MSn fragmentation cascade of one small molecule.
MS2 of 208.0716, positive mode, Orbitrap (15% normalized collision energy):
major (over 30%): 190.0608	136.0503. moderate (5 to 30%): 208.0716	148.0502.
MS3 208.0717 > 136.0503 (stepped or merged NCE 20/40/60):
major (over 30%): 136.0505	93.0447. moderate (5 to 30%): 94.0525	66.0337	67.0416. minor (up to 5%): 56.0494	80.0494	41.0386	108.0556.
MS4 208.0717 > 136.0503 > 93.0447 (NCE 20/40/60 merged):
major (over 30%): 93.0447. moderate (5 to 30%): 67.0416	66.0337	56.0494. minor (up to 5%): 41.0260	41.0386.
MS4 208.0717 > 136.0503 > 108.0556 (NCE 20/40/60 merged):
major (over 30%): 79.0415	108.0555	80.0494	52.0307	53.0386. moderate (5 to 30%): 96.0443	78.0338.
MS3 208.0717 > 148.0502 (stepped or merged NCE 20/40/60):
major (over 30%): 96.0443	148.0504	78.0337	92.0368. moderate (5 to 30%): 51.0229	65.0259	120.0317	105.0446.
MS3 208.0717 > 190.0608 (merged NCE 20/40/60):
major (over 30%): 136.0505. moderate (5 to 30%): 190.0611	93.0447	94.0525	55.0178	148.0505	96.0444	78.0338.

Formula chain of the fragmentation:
C9H10N3O3+ -(C3H4O2)-> C6H6N3O+ -(CHNO)-> C5H5N2+
C9H10N3O3+ -(C3H4O2)-> C6H6N3O+ -(CO)-> C5H6N3+
C9H10N3O3+ -(C2H4O2)-> C7H6N3O+
C9H10N3O3+ -(H2O)-> C9H8N3O2+
ADDUCT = [M+H]+
FORMULA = C9H9N3O3
SMILES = O=C(O)CCn1nc2ccccn2c1=O
